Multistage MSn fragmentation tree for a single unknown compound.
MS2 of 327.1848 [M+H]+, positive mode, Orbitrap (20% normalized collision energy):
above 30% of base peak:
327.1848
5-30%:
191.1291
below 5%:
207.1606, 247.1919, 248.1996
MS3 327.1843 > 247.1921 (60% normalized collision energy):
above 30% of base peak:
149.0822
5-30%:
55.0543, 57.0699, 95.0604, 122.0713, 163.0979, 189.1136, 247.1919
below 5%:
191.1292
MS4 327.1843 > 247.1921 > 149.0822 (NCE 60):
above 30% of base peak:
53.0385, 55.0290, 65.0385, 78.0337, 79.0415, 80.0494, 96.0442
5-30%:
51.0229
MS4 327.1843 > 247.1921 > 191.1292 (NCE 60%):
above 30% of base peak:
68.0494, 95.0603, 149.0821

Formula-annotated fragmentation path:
C15H27N4O2S+ -(CH4O2S)-> C14H23N4+ -(C7H14)-> C7H9N4+
C15H27N4O2S+ -(CH4O2S)-> C14H23N4+ -(C4H8)-> C10H15N4+
{"formula": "C15H26N4O2S", "smiles": "CC(C)(C)C1CCN(c2nnc(CS(C)(=O)=O)n2CC=C)C1"}
